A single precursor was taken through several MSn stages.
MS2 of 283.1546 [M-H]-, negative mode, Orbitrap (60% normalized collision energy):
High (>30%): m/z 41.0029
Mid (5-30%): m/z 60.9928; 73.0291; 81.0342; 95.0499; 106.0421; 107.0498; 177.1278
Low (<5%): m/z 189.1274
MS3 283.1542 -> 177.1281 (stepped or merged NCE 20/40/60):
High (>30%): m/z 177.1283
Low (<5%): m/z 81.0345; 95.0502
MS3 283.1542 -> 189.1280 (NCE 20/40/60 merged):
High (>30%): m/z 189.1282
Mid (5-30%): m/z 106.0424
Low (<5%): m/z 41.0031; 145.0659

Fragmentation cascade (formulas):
C15H23O5- -(C3H6O4)-> C12H17O-
C15H23O5- -(C2H6O4)-> C13H17O-
Write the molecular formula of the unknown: C15H24O5. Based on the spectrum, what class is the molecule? Fatty Acyls / Fatty acids and conjugates. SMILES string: C(C)CC=CC=CC(CCC(=O)OC)C(CO)C(=O)O.
